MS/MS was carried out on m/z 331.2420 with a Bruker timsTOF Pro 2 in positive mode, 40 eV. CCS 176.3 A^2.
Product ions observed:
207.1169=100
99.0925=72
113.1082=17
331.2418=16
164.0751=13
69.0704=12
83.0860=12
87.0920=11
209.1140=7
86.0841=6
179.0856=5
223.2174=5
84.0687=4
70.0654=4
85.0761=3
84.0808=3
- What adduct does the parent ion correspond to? [M+H]+
- What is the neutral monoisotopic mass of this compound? 330.2341
- Deduce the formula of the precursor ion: C17H35N2O2S+
- Exercise: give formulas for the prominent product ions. 209.1140 C11H17N2S+, 164.0751 C6H14NO2S+, 113.1082 C6H13N2+, 99.0925 C5H11N2+, 87.0920 C4H11N2+, 86.0841 C4H10N2+, 83.0860 C6H11+, 69.0704 C5H9+
- Looking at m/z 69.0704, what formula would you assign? C5H9+
- Assign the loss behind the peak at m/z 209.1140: C6H18O2
- Suggest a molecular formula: C17H34N2O2S
- Degrees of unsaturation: 2
- Present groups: tertiary amine; piperazine
- Annotation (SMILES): CCS(=O)(=O)CCN1CCN(C2CCC(C(C)C)CC2)CC1
